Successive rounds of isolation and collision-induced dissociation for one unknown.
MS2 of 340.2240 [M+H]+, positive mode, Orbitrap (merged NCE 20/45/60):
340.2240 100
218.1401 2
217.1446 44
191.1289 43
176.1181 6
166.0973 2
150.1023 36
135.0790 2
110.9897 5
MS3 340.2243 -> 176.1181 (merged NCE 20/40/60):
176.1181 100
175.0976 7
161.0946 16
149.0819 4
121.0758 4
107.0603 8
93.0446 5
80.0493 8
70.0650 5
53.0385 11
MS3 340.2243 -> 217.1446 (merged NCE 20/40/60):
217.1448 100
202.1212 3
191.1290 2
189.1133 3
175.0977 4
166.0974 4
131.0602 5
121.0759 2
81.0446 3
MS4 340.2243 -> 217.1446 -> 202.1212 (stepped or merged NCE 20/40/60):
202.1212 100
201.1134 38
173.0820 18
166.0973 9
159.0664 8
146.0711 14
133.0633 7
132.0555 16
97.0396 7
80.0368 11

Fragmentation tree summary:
C18H26N7+ -(C8H12N4)-> C10H14N3+
C18H26N7+ -(C6H9N3)-> C12H17N4+ -(CH3)-> C11H14N4+
{"formula": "C18H25N7", "smiles": "CCc1cc(N2CCN(c3nccc(N4CCCC4)n3)CC2)ncn1"}
